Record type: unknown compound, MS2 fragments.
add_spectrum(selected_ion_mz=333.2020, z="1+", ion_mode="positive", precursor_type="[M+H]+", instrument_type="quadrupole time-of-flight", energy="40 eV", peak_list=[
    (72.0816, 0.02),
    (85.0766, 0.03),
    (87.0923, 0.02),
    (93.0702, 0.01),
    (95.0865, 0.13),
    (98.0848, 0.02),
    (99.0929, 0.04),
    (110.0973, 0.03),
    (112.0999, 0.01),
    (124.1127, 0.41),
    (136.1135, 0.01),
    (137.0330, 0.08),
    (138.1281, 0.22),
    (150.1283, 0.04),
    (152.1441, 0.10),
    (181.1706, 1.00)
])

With [M+H]+ as the ion type, we get M = 333.2020 - 1.0073 = 332.1947.
Formula: C14H23F3N6, +3.3 ppm, RDBE 5 (one of 27 candidates at 10 ppm).
Peak-by-peak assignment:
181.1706 C11H21N2+, loss of C3H3F3N4
152.1441 C10H18N+, loss of C4H6F3N5
150.1283 C10H16N+, loss of C4H8F3N5
138.1281 C9H16N+, loss of C5H8F3N5
124.1127 C8H14N+, loss of C6H10F3N5
99.0929 C5H11N2+, loss of C9H13F3N4
95.0865 C7H11+, loss of C7H13F3N6
Cleavage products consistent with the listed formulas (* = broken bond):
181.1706 *CN1CCN(C)CC12CCCCC2
152.1441 *CCN(C)CC1(*)CCCCC1
150.1283 *CCN(C)CC1(*)CCCCC1
138.1281 *CN(C)CC1(*)CCCCC1
Taken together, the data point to 4-methyl-1-{[1-(2,2,2-trifluoroethyl)-1H-1,2,3,4-tetrazol-5-yl]methyl}-1,4-diazaspiro[5.5]undecane (C14H23F3N6; CN1CCN(Cc2nnnn2CC(F)(F)F)C2(CCCCC2)C1).
